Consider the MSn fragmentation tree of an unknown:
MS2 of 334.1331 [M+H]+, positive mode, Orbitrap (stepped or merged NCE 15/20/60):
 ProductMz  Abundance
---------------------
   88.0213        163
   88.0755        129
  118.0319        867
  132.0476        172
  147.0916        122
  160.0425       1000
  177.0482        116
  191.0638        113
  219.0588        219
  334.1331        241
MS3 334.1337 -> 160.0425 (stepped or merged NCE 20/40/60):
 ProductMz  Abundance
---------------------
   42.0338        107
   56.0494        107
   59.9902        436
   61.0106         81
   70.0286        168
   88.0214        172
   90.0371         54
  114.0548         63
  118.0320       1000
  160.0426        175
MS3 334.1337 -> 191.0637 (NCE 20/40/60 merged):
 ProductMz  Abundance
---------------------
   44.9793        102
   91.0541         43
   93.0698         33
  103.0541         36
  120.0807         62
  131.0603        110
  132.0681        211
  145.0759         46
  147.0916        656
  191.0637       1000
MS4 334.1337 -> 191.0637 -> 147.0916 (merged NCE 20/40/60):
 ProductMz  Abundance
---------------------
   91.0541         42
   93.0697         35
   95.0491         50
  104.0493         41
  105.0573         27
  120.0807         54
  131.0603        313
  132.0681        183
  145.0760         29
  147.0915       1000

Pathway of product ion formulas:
C15H20N5O2S+ -(C9H10N4)-> C6H10NO2S+
1. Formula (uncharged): C15H19N5O2S
2. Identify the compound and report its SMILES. Cc1cccc(C)c1-n1nnnc1SCC(=O)N1CCOCC1
3. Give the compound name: 4-({[1-(2,6-dimethylphenyl)-1H-tetraazol-5-yl]thio}acetyl)morpholine
